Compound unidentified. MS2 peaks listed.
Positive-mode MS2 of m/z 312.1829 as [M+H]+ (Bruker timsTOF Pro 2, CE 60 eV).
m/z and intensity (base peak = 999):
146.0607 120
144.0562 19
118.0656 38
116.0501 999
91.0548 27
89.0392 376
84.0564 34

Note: [M+H]+ assumed; M = 312.1829 - 1.0073 = 311.1756 Da.
At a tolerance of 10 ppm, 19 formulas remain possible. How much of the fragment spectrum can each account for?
C14H22FN5O2 -0.4 ppm, 100%
C15H26N3O2P -2.1 ppm, 99%
C17H21N5O +3.3 ppm, 100%
Rather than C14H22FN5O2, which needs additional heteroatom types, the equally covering C17H21N5O is selected (+3.3 ppm, RDBE 10).
Identify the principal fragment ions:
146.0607 C9H8NO+, loss of C8H14N4
118.0656 C8H8N+, loss of C9H14N4O
116.0501 C8H6N+, loss of C9H16N4O
89.0392 C7H5+, loss of C10H17N5O
84.0564 C3H6N3+, loss of C14H16N2O
Compound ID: 4-methoxy-3-{[2-(5-methyl-1H-1,2,4-triazol-3-yl)piperidin-1-yl]methyl}benzonitrile; molecular formula C17H21N5O; SMILES COc1ccc(C#N)cc1CN1CCCCC1c1n[nH]c(C)n1
